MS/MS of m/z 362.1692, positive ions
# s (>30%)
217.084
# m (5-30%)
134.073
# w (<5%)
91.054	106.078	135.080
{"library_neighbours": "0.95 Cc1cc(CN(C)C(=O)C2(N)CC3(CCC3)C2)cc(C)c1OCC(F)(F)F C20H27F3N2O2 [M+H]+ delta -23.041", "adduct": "[M+H]+", "candidate_formulas": "C16H22F3N3O3 (+1.7 ppm), C10H24FN5O8 (+2.9 ppm), C21H25ClFNO (+2.9 ppm), C10H23F3N7O2P (+4.5 ppm), C16H25F2N3O2S (-4.5 ppm); 67 CHNOPSFCl formulas within 10 ppm", "formula": "C16H22F3N3O3", "fragments": "217.084 C11H12F3O+", "rdbe": "6", "smiles": "Cc1cc(CN(C)C(C)C(=O)NC(N)=O)cc(C)c1OCC(F)(F)F", "name": "[2-({[3,5-dimethyl-4-(2,2,2-trifluoroethoxy)phenyl]methyl}(methyl)amino)propanoyl]urea", "instrument": "Bruker timsTOF Pro 2", "collision_energy": "40 eV", "ccs": "181.9"}
